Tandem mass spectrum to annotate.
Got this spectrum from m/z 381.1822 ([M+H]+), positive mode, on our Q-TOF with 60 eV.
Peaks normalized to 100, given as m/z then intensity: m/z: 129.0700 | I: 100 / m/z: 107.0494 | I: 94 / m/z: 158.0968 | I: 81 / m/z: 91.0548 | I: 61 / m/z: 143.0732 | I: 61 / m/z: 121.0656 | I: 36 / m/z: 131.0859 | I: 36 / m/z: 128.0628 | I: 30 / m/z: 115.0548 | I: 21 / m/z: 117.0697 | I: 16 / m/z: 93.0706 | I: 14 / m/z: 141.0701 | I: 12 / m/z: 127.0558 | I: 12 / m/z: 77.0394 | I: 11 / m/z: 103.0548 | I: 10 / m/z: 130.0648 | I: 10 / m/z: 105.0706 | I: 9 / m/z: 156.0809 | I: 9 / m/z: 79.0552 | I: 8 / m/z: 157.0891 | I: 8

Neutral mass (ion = [M+H]+): 381.1822 - 1.0073 = 380.1749 Da.
Of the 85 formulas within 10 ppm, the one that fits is C22H24N2O4 (+3.5 ppm, RDBE 12).
Peak-by-peak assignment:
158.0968 C11H12N+, loss of C11H13NO4
143.0732 C10H9N+, loss of C12H16NO4
131.0859 C10H11+, loss of C12H14N2O4
129.0700 C10H9+, loss of C12H16N2O4
128.0628 C10H8+, loss of C12H17N2O4
121.0656 C8H9O+, loss of C14H16N2O3
115.0548 C9H7+, loss of C13H18N2O4
107.0494 C7H7O+, loss of C15H18N2O3
91.0548 C7H7+, loss of C15H18N2O4; benzyl/tropylium
Fragment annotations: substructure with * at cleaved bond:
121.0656 *COc1cccc(C*)c1
It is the C22H24N2O4 compound drawn as c1(CC(=O)N2CCC3(C2)OCc2ccccc23)cccc(OCC(=O)NC)c1.
